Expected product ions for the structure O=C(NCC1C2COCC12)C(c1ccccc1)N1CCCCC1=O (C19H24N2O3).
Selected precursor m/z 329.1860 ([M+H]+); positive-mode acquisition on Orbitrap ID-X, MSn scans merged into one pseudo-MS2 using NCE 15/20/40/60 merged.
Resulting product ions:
strong (over 30%): 216.102 / 188.107 / 91.054 / 82.065 / 55.054. medium (5 to 30%): 160.112 / 117.070 / 65.038.
